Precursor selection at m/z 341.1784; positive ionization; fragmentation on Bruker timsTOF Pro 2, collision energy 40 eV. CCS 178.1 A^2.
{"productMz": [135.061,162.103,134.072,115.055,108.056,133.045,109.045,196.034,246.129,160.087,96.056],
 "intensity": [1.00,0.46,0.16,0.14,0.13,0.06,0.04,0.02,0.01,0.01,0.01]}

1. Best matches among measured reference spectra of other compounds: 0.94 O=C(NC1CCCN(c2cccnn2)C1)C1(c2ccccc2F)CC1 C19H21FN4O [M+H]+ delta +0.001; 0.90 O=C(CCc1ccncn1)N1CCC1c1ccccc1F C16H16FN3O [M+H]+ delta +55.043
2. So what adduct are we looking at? [M+H]+
3. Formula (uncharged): C19H21FN4O
4. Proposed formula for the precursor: C19H22FN4O+
5. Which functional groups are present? amide; benzene ring; piperidine; pyrimidine; aryl fluoride
6. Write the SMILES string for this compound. O=C(NC1CCCN(c2ncccn2)C1)C1(c2ccc(F)cc2)CC1
7. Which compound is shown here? 1-(4-fluorophenyl)-N-[1-(pyrimidin-2-yl)piperidin-3-yl]cyclopropane-1-carboxamide
